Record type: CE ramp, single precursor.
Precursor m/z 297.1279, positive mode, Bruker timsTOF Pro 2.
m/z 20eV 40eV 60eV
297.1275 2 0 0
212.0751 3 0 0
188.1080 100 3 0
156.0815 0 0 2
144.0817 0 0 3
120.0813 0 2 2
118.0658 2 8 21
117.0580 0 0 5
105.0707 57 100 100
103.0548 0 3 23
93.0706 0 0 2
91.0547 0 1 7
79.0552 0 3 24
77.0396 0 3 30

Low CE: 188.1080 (C12H14NO+) most intense. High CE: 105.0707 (C8H9+) most intense.
Question: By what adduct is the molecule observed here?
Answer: [M+H]+
Question: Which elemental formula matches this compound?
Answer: C14H20N2O3S
Question: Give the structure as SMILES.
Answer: CCS(=O)(=O)NCc1ccccc1CN1CCCC1=O
